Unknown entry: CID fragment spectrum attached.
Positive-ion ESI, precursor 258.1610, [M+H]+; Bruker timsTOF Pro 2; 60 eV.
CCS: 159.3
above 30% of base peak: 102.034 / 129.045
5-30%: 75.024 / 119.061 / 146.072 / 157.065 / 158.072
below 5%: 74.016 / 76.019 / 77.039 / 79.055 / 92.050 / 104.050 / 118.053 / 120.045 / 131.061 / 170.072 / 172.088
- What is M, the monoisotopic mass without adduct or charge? 257.1528
- Give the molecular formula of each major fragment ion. 158.072 C9H8N3+; 146.072 C8H8N3+; 129.045 C8H5N2+
- Peaks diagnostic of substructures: 77.039 = phenyl
- Anyone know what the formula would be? C15H19N3O
- Determine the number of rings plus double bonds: 8
- Which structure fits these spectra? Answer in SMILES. c1ccc2c(NCCCC3CCOC3)ncnc2c1
